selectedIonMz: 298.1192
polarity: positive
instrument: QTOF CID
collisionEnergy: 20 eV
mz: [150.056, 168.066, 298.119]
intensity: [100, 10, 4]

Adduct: [M+H]+
Formula: C16H15N3O3
Smiles: COc1ccccc1-c1noc(-c2coc(C3CCC3)n2)n1
Name: 5-(2-cyclobutyl-1,3-oxazol-4-yl)-3-(2-methoxyphenyl)-1,2,4-oxadiazole
